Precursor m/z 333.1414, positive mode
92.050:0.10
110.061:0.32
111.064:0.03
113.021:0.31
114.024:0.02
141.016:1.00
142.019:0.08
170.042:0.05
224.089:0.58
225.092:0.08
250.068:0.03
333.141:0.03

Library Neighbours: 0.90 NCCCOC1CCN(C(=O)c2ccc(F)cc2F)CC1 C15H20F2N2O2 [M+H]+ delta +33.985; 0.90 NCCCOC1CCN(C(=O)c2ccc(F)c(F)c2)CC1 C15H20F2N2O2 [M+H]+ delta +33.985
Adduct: [M+H]+
Candidate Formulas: C18H18F2N2O2 (+1.5 ppm), C12H21ClN6O3 (-6.8 ppm), C9H24N4O7S (-7.4 ppm), C14H14F2N8 (+9.6 ppm), C16H26ClO3P (+10.0 ppm); 61 CHNOPSFCl formulas within 10 ppm
Formula: C18H18F2N2O2
Fragments: 224.089 C12H12F2NO+; 170.042 C8H6F2NO+; 141.016 C7H3F2O+; 113.021 C6H3F2+
Smiles: Cc1cccc(OC2CCN(C(=O)c3ccc(F)c(F)c3)CC2)n1
Instrument: Bruker timsTOF Pro 2
Collision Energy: stepped 20/40/60 eV
Ccs: 172.9
